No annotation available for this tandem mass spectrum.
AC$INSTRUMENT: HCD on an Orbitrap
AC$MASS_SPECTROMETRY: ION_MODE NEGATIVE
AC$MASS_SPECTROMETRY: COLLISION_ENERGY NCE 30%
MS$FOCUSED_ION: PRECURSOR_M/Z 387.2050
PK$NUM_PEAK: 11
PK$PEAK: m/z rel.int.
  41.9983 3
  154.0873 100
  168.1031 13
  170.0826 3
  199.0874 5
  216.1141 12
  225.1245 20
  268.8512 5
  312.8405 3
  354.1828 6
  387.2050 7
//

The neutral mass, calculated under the [M-H]- assumption, is 387.2050 + 1.0073 = 388.2123 Da.
5 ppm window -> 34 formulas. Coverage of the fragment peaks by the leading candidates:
C17H29FN4O5 +0.2 ppm, 85%
C13H28N10O2S +1.4 ppm, 92%
C10H29FN10O3S -1.6 ppm, 92%
C20H28N4O4 +3.1 ppm, 95%
C10H26F2N10O4 +4.2 ppm, 95%
Fragment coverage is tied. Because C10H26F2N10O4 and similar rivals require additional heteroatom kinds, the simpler C20H28N4O4 is chosen (+3.1 ppm; RDBE 9).
Given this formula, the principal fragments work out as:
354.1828 C20H24N3O3-, loss of H3NO
225.1245 C11H17N2O3-, loss of C9H10N2O
216.1141 C12H14N3O-, loss of C8H13NO3
168.1031 C9H14NO2-, loss of C11H13N3O2
154.0873 C8H12NO2-, loss of C12H15N3O2
Substructures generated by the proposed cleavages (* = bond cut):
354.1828 *C(=O)CC(CC(C)C)C(=O)NC(Cc1c[nH]c2ccccc12)C(=O)NC
225.1245 *C(=O)CC(CC(C)C)C(=O)NC(*)C(=O)NC
216.1141 *NC(Cc1c[nH]c2ccccc12)C(=O)NC
Molecule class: Amino acids, peptides, and analogues
Output: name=Ilomastat; formula=C20H28N4O4; smiles=CNC(=O)C(Cc1c[nH]c2ccccc12)NC(=O)C(CC(=O)NO)CC(C)C
